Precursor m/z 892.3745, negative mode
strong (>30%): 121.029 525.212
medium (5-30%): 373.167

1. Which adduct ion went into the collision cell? [M+HCOO]-
2. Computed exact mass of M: 847.3779
3. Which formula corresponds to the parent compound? C46H57NO14
4. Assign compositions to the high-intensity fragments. 525.212 C29H33O9-
5. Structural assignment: CCCCCC(=O)NC(c1ccccc1)C(O)C(=O)OC1CC2(O)C(OC(=O)c3ccccc3)C3C4(OC(C)=O)COC4CC(O)C3(C)C(=O)C(OC(C)=O)C(=C1C)C2(C)C
6. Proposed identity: Taxol C
7. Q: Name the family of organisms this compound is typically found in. Taxaceae
8. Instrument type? Orbitrap ID-X
9. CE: NCE 15
